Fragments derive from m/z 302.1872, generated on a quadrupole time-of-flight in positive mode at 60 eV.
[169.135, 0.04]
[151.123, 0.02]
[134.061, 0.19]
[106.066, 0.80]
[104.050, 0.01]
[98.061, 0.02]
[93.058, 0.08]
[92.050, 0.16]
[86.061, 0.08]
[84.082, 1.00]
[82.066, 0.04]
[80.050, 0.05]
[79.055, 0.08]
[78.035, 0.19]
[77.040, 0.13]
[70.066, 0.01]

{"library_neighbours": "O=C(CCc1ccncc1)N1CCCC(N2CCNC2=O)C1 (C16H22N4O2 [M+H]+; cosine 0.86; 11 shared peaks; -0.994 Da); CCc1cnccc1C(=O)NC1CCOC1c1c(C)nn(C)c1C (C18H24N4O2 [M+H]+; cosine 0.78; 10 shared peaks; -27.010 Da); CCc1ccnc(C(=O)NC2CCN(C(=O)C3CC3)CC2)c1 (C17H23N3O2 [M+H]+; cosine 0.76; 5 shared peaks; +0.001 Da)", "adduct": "[M+H]+", "neutral_mass": "301.1790", "formula": "C17H23N3O2", "fragments": "134.061 C8H8NO+, 106.066 C7H8N+, 92.050 C6H6N+, 84.082 C5H10N+, 78.035 C5H4N+", "smiles": "O=C(CCc1cccnc1)N1CCCC(N2CCCC2=O)C1"}
